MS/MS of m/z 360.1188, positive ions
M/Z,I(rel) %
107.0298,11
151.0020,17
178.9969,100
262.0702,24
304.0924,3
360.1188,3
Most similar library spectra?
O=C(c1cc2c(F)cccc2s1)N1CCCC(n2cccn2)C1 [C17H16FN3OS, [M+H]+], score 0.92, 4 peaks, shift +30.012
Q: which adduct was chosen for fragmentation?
[M+H]+
Composition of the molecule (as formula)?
C18H18FN3O2S
Structure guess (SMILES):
CCc1nc(C2CCCCN2C(=O)c2cc3cc(F)ccc3s2)no1
Instrument:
Bruker timsTOF Pro 2
CE:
20/40/60 eV combined
CCS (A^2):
182.0
